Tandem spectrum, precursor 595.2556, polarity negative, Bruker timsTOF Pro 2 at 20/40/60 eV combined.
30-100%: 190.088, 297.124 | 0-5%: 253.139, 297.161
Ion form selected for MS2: [2M-H]-. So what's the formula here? C17H18N2O3. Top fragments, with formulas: 297.124 C17H17N2O3-, 190.088 C11H12NO2-. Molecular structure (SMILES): c1cc(CNC(=O)C2CCc3ccc(OC)cc32)cnc1O.
